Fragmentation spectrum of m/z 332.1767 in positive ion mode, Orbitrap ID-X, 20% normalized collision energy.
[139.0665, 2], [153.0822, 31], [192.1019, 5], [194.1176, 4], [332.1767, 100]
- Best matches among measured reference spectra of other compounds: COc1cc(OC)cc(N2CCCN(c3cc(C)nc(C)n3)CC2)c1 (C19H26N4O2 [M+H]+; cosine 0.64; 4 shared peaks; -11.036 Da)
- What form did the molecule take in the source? [M+H]+
- Suggest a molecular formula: C18H22FN3O2
- Does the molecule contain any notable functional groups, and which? methoxy, aniline nitrogen, benzene ring, pyridine, aryl fluoride
- Give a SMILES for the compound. COc1cc(OC)cc(N2CCCN(c3cccc(F)n3)CC2)c1
